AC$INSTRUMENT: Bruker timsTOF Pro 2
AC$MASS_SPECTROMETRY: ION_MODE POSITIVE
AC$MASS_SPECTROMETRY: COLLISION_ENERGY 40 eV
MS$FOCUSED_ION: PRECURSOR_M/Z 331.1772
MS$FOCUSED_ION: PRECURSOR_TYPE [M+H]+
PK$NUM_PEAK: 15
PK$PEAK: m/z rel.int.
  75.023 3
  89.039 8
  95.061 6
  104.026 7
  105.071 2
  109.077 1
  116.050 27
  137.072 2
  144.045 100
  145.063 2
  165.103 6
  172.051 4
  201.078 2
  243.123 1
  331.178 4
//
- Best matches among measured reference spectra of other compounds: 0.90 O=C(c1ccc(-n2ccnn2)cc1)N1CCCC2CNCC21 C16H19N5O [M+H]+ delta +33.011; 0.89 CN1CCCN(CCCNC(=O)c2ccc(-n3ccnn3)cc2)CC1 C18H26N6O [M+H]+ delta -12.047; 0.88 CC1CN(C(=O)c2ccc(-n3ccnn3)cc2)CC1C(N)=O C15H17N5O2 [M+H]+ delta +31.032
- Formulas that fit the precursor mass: C17H22N4O3 (+2.2 ppm), C16H27ClN2O3 (-3.3 ppm), C9H27ClN8OS (-5.4 ppm); 39 CHNOPSFCl formulas within 10 ppm
- Give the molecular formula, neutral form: C17H22N4O3
- Which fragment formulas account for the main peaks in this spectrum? 144.045 C9H6NO+; 116.050 C8H6N+; 89.039 C7H5+
- Give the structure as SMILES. COCC1CN(C(=O)c2ccc(-n3ccnn3)cc2)CC(C)(C)O1
